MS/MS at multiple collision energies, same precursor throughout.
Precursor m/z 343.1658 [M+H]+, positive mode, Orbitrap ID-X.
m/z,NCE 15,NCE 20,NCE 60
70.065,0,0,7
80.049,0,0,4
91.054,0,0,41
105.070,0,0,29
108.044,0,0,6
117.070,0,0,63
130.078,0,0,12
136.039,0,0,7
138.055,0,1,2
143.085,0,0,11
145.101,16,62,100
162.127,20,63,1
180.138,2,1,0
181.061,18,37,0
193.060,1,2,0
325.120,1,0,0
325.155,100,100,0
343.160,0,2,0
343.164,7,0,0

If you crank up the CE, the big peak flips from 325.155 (C19H21N2O3+) to 145.101 (C11H13+).
Note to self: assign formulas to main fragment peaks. 325.155 C19H21N2O3+, 181.061 C8H9N2O3+, 162.127 C11H16N+, 145.101 C11H13+, 143.085 C11H11+, 130.078 C10H10+, 117.070 C9H9+, 105.070 C8H9+
Formula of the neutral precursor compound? C19H22N2O4
Which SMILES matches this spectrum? CC(O)(CCc1ccccc1)CNC(=O)Nc1ccc2c(c1)OCO2
